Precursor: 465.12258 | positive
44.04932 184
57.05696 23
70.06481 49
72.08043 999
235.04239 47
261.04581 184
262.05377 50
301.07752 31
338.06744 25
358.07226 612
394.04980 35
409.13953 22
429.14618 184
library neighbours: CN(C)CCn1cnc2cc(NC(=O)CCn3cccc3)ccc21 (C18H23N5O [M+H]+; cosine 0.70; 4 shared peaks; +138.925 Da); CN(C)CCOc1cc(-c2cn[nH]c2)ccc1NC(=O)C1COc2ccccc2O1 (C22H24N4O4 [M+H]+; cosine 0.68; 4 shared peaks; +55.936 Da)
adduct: [M+H]+
neutral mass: 464.1151
formula: C18H18ClF5N6O
groups: secondary amine; benzene ring; pyrimidine; trifluoromethyl; aryl fluoride; aryl chloride
smiles: CNCCCOc1cc(F)c(-c2c(Cl)nc3ncnn3c2NC(C)C(F)(F)F)c(F)c1
name: Cevipabulin
instrument: Orbitrap ID-X
collision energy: 45% (normalized)
